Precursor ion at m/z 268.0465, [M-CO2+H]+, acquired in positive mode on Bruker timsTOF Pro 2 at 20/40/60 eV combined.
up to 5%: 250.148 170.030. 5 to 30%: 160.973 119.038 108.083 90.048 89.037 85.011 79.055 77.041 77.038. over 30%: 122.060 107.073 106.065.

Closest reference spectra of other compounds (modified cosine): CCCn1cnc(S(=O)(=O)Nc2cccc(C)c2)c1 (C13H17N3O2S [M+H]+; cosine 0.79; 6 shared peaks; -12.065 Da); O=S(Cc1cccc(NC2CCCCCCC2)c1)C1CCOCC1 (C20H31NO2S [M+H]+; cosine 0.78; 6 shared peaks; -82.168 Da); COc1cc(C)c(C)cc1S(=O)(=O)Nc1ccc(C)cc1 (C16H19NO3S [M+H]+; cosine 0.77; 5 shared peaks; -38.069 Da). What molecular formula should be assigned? C13H13NO4S2. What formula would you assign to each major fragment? 122.060 C7H8NO+; 107.073 C7H9N+; 106.065 C7H8N+. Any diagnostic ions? 77.038 = phenyl. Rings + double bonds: 8. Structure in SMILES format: s1c(C)ccc1S(=O)(=O)Nc1ccc(C(=O)O)c(C)c1.
